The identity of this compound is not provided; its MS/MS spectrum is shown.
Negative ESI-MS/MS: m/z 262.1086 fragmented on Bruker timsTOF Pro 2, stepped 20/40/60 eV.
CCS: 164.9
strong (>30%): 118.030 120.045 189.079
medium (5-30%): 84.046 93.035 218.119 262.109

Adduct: [M-H]-
Precursor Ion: C14H16NO4-
Formula: C14H17NO4
Rdbe: 7
Smiles: CCOc1ccccc1CNC(=O)C1(C(=O)O)CC1
Name: 1-{[(2-ethoxyphenyl)methyl]carbamoyl}cyclopropane-1-carboxylic acid
